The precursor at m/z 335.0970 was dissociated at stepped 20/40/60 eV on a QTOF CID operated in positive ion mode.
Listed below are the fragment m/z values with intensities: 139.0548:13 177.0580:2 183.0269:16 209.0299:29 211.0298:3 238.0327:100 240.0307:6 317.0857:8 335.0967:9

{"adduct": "[M+H]+", "formula": "C18H14N4OS", "precursor_ion": "C18H15N4OS+", "groups": "amide; nitrile; benzene ring; pyrazole", "name": "2-[(2-cyanophenyl)sulfanyl]-N-(1-methyl-1H-pyrazol-3-yl)benzamide", "smiles": "Cn1ccc(NC(=O)c2ccccc2Sc2ccccc2C#N)n1"}
